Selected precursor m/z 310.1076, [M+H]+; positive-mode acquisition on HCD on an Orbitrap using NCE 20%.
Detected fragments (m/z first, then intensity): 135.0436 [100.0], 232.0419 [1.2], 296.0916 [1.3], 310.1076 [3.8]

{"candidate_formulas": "C9H17FN5O4P (+0.3 ppm), C18H15NO4 (+0.7 ppm), C10H19N3O6S (+2.8 ppm), C11H12F5N5 (-3.1 ppm), C19H11N5 (-3.6 ppm); 22 CHNOPSFCl formulas within 5 ppm", "formula": "C18H15NO4", "precursor_ion": "C18H16NO4+", "smiles": "COc1ccc(C(=O)Oc2cc(=O)n(C)c3ccccc23)cc1", "name": "1-methyl-2-oxo-1,2-dihydro-4-quinolinyl 4-methoxybenzoate"}
